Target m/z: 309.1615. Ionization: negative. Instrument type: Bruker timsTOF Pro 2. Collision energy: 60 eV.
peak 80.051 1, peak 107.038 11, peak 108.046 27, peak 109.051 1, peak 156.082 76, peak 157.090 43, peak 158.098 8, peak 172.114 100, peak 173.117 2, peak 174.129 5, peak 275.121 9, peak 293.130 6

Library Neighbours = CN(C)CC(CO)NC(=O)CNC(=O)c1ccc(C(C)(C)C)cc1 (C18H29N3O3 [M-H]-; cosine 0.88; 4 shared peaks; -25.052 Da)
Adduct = [M-H]-
Neutral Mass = 310.1681
Candidate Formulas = C19H22N2O2 (+2.1 ppm), C14H23ClN6 (+4.8 ppm), C12H19FN8O (+7.1 ppm), C15H28ClFO3 (-7.5 ppm); 26 CHNOPSFCl formulas within 10 ppm
Formula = C19H22N2O2
Precursor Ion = C19H21N2O2-
Groups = amide; benzene ring; pyridine
Smiles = C1CN(C(=O)c2c[nH]c(C)cc2=O)c2ccc(C(C)(C)C)cc21
Name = 5-(5-tert-butyl-2,3-dihydro-1H-indole-1-carbonyl)-2-methyl-1,4-dihydropyridin-4-one
